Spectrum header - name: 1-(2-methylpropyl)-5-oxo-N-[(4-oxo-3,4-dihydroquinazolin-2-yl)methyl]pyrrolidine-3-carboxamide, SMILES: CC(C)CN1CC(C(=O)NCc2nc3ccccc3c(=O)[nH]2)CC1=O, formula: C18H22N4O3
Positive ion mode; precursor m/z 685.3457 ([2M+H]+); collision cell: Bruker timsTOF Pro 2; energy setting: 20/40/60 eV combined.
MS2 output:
> 30 % | 343.177 [C18H23N4O3+]
5–30 % | 176.083 [C9H10N3O+] / 258.088 [C13H12N3O3+]
≤ 5 % | 86.098 [C5H12N+] / 240.076 [C13H10N3O2+]
